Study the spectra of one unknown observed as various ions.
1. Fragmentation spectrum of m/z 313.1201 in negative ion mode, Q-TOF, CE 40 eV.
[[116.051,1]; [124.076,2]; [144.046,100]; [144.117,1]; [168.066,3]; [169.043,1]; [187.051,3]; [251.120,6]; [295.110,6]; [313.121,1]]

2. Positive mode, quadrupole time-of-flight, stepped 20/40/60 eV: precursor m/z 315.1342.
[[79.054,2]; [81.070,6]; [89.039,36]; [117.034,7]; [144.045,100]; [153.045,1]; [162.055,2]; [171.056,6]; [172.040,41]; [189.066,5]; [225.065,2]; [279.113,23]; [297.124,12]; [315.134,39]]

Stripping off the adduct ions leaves 314.1274 from 313.1201 as [M-H]-, 314.1269 from 315.1342 as [M+H]+.
{"formula": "C17H18N2O4", "fragments": "from the [M-H]- precursor, 295.110 C17H15N2O3-, 251.120 C16H15N2O-, 187.051 C10H7N2O2-, 168.066 C8H10NO3-, 144.046 C9H6NO-", "smiles": "C1(NC(=O)c2cc3ccccc3c(=O)[nH]2)CCCC(C(=O)O)C1"}
